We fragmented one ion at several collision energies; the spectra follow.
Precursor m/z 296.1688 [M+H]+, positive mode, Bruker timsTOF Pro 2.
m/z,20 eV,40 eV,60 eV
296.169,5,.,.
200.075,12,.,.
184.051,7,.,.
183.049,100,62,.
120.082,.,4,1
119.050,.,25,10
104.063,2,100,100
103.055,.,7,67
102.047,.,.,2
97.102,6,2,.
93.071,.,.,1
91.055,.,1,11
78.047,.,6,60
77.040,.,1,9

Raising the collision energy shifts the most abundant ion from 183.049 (C9H11O2S+) to 104.063 (C8H8+).
Question: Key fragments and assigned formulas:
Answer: 200.075 C9H14NO2S+; 183.049 C9H11O2S+; 104.063 C8H8+; 103.055 C8H7+; 91.055 C7H7+; 78.047 C6H6+
Question: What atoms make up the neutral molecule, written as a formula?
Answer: C16H25NO2S
Question: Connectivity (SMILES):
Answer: CCC(NCc1cccc(CS(C)(=O)=O)c1)C1CCC1
Question: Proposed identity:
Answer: (1-cyclobutylpropyl)({[3-(methanesulfonylmethyl)phenyl]methyl})amine
